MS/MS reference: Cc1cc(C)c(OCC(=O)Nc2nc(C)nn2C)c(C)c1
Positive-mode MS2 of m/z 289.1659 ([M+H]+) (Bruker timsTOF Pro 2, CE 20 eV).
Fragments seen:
intense (over 30%) at m/z 113.0829 [C4H9N4+] 125.0830 [C5H9N4+] 153.0778 [C6H9N4O+] 154.0856 177.0918 [C11H13O2+] 289.1667 [C15H21N4O2+].
moderate (5 to 30%) at m/z 112.0751 139.0620 [C5H7N4O+].
CCS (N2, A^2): 173.3
